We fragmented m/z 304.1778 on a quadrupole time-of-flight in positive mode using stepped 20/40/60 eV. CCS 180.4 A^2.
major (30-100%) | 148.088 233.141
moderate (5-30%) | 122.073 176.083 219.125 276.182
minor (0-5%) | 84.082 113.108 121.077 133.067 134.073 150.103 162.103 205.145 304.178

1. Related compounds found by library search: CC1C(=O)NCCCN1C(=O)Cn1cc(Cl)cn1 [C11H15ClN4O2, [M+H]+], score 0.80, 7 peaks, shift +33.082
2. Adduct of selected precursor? [M+H]+
3. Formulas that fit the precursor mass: C15H21N5O2 (+3.3 ppm), C12H25N5O2S (-7.8 ppm), C20H21N3 (-10.0 ppm); 16 CHNOPSFCl formulas within 10 ppm
4. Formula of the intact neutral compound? C15H21N5O2
5. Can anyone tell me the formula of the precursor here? C15H22N5O2+
6. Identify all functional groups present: lactam; tertiary amine; pyrazole
7. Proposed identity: 4-{[3-(1,5-dimethyl-1H-pyrazol-4-yl)-1,2-oxazol-5-yl]methyl}-3-methyl-1,4-diazepan-2-one
8. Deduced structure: Cc1c(-c2cc(CN3CCCNC(=O)C3C)on2)cnn1C
